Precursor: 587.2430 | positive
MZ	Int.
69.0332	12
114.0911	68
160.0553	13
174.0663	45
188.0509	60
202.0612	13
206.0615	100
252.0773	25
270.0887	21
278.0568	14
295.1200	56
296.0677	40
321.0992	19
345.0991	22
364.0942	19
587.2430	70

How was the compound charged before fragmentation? [M+H]+. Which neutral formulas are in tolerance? C26H32ClF5N8 (-0.2 ppm), C23H43F4O8PS (+0.8 ppm), C22H33F6N8O2P (-1.9 ppm), C31H31FN6O5 (+2.9 ppm), C23H40F6N2O4S2 (+4.0 ppm); 302 CHNOPSFCl formulas within 5 ppm. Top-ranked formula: C31H31FN6O5. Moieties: amide, tertiary amine, benzene ring, pyridine, morpholine, aryl fluoride. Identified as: Tyrosine kinase inhibitor. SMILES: c1cc(Oc2ccc(NC(=O)C3(C(=O)Nc4ccc(F)cc4)CC3)cc2)c2cc(C(=O)NCCN3CCOCC3)[nH]c2n1. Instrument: Orbitrap ID-X. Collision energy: stepped or merged NCE 15/20/60.
